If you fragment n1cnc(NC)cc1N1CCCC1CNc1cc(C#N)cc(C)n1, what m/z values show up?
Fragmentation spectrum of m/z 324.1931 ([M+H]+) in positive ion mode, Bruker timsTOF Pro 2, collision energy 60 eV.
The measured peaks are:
m/z 191.1292, RelativeIntensity 0.56, annotation C10H15N4+
m/z 172.0872, RelativeIntensity 0.24, annotation C10H10N3+
m/z 163.0985, RelativeIntensity 0.82, annotation C8H11N4+
m/z 158.0735, RelativeIntensity 0.11, annotation C9H8N3+
m/z 146.0725, RelativeIntensity 0.18, annotation C8H8N3+
m/z 137.0832, RelativeIntensity 0.46, annotation C6H9N4+
m/z 136.0876, RelativeIntensity 0.11, annotation C7H10N3+
m/z 135.0673, RelativeIntensity 0.29, annotation C6H7N4+
m/z 123.0796, RelativeIntensity 0.18, annotation C6H9N3+
m/z 122.0713, RelativeIntensity 0.16, annotation C6H8N3+
m/z 117.0449, RelativeIntensity 0.24, annotation C7H5N2+
m/z 109.0643, RelativeIntensity 0.32, annotation C5H7N3+
m/z 108.0560, RelativeIntensity 0.15, annotation C5H6N3+
m/z 84.0803, RelativeIntensity 0.12, annotation C5H10N+
m/z 81.0448, RelativeIntensity 1.00, annotation C4H5N2+
Ion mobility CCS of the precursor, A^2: 172.1
